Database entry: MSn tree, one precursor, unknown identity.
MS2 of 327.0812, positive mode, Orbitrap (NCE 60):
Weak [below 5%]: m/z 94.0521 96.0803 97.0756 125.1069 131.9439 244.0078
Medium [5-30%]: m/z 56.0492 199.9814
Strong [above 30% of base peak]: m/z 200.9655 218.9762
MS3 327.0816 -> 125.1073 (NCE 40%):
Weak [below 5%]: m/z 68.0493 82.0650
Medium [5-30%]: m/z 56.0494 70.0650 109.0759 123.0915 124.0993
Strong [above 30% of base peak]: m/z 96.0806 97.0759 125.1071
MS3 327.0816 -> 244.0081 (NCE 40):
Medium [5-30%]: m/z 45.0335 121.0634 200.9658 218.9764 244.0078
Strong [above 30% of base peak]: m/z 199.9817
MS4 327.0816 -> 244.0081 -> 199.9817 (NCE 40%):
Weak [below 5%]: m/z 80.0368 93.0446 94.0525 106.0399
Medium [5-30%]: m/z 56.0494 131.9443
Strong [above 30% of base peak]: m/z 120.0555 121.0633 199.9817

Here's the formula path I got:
C13H20BrN4O+ -(C6H7BrN2O)-> C7H13N2+
C13H20BrN4O+ -(C5H9N)-> C8H11BrN3O+ -(C2H4O)-> C6H7BrN3+
{"adduct": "[M+H]+", "formula": "C13H19BrN4O", "smiles": "Cc1c(Br)c(C(=O)N2CCN3CCCC3C2)nn1C"}
